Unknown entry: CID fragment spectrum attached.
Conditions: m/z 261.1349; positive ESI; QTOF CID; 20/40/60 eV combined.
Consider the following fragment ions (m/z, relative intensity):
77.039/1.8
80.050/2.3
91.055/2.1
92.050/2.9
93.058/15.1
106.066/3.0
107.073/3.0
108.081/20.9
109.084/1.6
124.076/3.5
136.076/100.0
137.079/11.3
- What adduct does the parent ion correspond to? [M+H]+
- Determine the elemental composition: C13H16N4O2
- Annotated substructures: amide, pyridine, pyrazole
- Best-matching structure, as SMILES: Cc1cc(C)c(CNC(=O)Cn2cccn2)c(=O)[nH]1
